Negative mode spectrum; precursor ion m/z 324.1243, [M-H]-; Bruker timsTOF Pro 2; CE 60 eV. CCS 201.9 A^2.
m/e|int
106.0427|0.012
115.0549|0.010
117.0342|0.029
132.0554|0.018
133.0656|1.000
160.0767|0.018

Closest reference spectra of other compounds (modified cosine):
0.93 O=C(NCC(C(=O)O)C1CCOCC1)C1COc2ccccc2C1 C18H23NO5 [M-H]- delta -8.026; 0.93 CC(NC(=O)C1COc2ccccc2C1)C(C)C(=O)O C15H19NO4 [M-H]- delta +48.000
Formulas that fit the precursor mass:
C19H19NO4 (+0.5 ppm), C12H21F6NS (+5.2 ppm), C17H18F3NO2 (+8.0 ppm); 46 CHNOPSFCl formulas within 10 ppm
Which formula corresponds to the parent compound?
C19H19NO4
Q: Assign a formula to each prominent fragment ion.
133.0656 C9H9O-
Q: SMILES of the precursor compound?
CN(Cc1ccc(C(=O)O)cc1)C(=O)C1COc2ccccc2C1
